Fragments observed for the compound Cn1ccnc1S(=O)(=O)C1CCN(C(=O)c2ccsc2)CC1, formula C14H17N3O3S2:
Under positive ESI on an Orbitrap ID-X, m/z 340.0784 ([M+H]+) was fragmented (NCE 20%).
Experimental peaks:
83.0602,23;95.0602,50;110.9898,47;129.0115,4;147.0221,8;193.0430,3;194.0634,54;276.1167,7;340.0780,100
